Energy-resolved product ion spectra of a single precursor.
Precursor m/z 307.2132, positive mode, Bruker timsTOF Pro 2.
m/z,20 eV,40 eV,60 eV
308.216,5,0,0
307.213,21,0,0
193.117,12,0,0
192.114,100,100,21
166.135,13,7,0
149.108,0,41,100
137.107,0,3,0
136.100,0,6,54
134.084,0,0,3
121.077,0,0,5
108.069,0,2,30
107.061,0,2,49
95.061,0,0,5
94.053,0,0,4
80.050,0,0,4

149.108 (C9H13N2+) becomes the base peak at high energy, while 192.114 (C10H14N3O+) holds that role at low energy.
Adduct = [M+H]+
Fragments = 192.114 C10H14N3O+; 166.135 C9H16N3+; 149.108 C9H13N2+; 136.100 C8H12N2+; 108.069 C6H8N2+; 107.061 C6H7N2+
Formula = C16H26N4O2
Name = 1-(2-{5H,6H,7H,8H-imidazo[1,2-a]pyridin-2-yl}ethyl)-3-[(1-methoxycyclobutyl)methyl]urea
Smiles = C(CNC(=O)NCC1(OC)CCC1)c1cn2c(n1)CCCC2
